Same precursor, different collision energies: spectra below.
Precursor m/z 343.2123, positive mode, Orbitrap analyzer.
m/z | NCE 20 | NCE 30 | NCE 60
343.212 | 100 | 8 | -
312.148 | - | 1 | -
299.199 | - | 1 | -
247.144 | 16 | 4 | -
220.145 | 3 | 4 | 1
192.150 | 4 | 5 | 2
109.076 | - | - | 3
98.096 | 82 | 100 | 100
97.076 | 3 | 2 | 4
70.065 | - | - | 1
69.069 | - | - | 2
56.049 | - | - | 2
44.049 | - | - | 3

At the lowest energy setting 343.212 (C19H27N4O2+) is the base peak; at the highest, 98.096 (C6H12N+) is.
ADDUCT	[M+H]+
FORMULA	C19H26N4O2
SMILES	CCc1nccn1CC1CCN(C(=O)Nc2ccccc2OC)CC1
